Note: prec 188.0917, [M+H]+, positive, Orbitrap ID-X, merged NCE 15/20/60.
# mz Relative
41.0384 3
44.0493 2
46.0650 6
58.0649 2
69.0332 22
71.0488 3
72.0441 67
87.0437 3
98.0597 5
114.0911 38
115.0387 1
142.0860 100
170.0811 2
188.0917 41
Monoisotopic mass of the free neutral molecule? 187.0845
Ion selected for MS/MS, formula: C8H14NO4+
For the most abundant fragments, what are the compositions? 142.0860 C7H12NO2+, 114.0911 C6H12NO+, 72.0441 C3H6NO+
Which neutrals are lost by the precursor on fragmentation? CH2O2 (formic acid (or H2O + CO)) to 142.0860
Formula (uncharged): C8H13NO4
Note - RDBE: 3
Groups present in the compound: carboxylic acid; amide
Structure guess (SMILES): CN(C)C(=O)C1CCC(C(=O)O)O1
